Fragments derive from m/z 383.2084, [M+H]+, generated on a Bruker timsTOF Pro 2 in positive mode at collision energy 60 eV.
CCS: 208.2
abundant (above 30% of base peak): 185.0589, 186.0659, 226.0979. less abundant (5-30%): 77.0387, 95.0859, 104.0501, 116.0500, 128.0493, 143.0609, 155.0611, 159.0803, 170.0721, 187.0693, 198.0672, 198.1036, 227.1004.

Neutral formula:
C21H26N4O3
Deduced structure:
CC1CC(NC(=O)C(=O)Nc2cc(-c3ccccc3)nn2C2CC2)CCC1O
